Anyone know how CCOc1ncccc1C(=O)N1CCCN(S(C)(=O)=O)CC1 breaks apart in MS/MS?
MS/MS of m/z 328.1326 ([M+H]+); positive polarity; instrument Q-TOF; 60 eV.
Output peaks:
peak(66.0339, 0.093)
peak(67.0182, 0.029)
peak(78.0341, 0.052)
peak(80.0494, 0.035)
peak(94.0289, 0.846)
peak(99.0918, 0.100)
peak(101.1075, 0.087)
peak(122.0241, 1.000)
peak(124.0395, 0.052)
peak(150.0555, 0.031)
peak(179.0859, 0.053)
CCS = 167.3
